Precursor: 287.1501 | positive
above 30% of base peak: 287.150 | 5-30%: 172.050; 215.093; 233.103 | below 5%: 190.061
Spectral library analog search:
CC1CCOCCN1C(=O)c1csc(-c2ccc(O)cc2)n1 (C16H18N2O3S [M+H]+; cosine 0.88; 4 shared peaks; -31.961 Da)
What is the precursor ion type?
[M+H]+
Which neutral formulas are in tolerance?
C15H18N4O2 (-0.5 ppm), C15H26OS2 (+1.1 ppm), C10H18F4N4O (+4.0 ppm), C14H22O6 (+4.1 ppm), C12H24F2O3S (+4.9 ppm); 14 CHNOPSFCl formulas within 5 ppm
What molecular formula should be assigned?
C15H18N4O2
Seeing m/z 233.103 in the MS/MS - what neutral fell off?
C4H6
Predicted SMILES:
CC1CCOCCN1C(=O)c1ccnc(-n2cccn2)c1
Instrument:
Orbitrap ID-X
Energy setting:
NCE 20
